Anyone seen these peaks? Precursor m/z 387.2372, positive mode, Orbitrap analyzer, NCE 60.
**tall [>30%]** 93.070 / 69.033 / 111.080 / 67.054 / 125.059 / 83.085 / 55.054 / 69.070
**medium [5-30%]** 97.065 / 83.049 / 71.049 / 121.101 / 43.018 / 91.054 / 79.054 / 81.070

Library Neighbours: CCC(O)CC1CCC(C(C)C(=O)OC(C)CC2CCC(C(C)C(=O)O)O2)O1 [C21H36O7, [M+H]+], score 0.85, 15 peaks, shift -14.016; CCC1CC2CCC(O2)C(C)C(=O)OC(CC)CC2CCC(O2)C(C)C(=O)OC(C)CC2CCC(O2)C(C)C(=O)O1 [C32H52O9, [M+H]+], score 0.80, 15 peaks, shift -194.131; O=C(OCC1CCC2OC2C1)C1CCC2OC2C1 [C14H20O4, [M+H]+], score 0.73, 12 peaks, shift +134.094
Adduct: [M+H]+
Formula: C20H34O7
Fragments: 111.080 C7H11O+, 93.070 C7H9+, 69.033 C4H5O+
Smiles: CC(O)CC1CCC(C(C)C(=O)OC(C)CC2CCC(C(C)C(=O)O)O2)O1
